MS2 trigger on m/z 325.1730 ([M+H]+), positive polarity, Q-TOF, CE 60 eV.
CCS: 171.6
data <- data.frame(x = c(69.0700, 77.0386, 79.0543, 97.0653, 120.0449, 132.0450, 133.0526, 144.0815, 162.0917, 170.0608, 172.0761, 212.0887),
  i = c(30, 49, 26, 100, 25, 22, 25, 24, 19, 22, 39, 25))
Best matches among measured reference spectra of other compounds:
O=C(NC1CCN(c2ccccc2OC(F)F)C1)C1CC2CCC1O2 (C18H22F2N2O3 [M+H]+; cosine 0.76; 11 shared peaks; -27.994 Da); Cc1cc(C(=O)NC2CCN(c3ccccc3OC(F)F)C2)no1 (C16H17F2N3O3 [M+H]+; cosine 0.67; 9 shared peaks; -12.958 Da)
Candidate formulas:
C12H28N4O2S2 (+1.1 ppm), C17H22F2N2O2 (+2.4 ppm), C22H25Cl (+3.8 ppm), C16H24N2O5 (-8.6 ppm), C12H20F4N6 (-8.7 ppm); 32 CHNOPSFCl formulas within 10 ppm
Give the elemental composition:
C17H22F2N2O2
Peak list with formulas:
172.0761 C11H10NO+, 97.0653 C6H9O+, 79.0543 C6H7+, 77.0386 C6H5+, 69.0700 C5H9+
Signature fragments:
77.0386 = phenyl
Structure, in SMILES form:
CC1(C)CC1C(=O)NC1CCN(c2ccccc2OC(F)F)C1
